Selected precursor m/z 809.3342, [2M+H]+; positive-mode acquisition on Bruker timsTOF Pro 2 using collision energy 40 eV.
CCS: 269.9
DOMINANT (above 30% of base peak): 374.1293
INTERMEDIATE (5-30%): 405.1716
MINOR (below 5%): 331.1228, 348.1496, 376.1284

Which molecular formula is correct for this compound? C18H24N6O3S
